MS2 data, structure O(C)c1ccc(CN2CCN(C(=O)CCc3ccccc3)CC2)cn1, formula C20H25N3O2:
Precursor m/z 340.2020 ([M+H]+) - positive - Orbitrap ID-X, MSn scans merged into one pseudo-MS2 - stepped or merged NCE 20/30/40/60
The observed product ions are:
#m/z;rel_int;label
42.0338;0.105;C2H4N+
51.0229;0.035;C4H3+
53.0385;0.360;C4H5+
65.0385;0.039;C5H5+
67.0541;0.066;C5H7+
94.0650;0.160;C6H8N+
122.0597;1.000;C7H8NO+
340.2018;0.047;C20H26N3O2+
